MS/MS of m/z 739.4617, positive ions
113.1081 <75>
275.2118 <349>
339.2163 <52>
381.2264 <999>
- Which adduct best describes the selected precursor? [2M+Na]+
- Neutral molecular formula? C20H30N4O2
- What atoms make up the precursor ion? C40H60N8NaO4+
- Exercise: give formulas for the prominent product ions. 381.2264 C20H30N4NaO2+, 339.2163 C18H28N4NaO+, 275.2118 C17H27N2O+, 113.1081 C6H13N2+
- Putative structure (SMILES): Cc1nc(CN2CCCN(C(=O)C3C4CC5CC(C4)CC3C5)CC2)no1
- Instrument: Bruker timsTOF Pro 2
- Energy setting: 40 eV
- CCS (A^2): 262.7
